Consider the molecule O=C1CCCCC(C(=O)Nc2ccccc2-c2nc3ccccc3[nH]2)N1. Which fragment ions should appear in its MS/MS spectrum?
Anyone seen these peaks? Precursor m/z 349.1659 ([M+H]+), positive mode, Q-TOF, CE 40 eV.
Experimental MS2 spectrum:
Large (> 30 %):
191.120, 210.103, 218.100, 220.086, 255.150, 274.163, 301.156
